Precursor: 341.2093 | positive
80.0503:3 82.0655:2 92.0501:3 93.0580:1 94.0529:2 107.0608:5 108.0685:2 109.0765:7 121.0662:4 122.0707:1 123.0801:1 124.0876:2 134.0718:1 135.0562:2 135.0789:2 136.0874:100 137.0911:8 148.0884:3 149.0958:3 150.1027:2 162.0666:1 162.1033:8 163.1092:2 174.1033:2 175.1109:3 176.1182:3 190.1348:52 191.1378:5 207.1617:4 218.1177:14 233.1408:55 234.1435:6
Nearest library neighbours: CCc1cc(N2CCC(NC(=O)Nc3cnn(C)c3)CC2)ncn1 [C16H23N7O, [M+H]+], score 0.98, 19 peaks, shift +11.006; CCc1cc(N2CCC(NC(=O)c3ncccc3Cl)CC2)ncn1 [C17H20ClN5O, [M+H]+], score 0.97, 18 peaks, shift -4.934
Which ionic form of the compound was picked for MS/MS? [M+H]+
Formula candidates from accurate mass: C18H24N6O (+2.5 ppm), C17H28N2O5 (+6.5 ppm), C16H34Cl2N2O (-8.2 ppm); 33 CHNOPSFCl formulas within 10 ppm
What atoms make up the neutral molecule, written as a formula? C18H24N6O
Which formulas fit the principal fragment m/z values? 233.1408 C12H17N4O+, 190.1348 C11H16N3+, 136.0874 C7H10N3+
Neutral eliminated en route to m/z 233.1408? C6H8N2
Structure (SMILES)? CCc1cc(N2CCC(NC(=O)NCc3ccncc3)CC2)ncn1
Instrument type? Bruker timsTOF Pro 2
Collision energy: 60 eV
CCS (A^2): 179.9
